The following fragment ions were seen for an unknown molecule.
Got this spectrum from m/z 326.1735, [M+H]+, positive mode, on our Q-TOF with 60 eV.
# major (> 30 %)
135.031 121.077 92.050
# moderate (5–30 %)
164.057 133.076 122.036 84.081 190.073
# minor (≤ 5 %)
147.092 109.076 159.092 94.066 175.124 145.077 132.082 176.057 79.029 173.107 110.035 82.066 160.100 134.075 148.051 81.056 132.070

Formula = C16H19N7O
Smiles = Cc1cccc(NCC2CCN(c3nc(=O)c4cn[nH]c4[nH]3)C2)n1
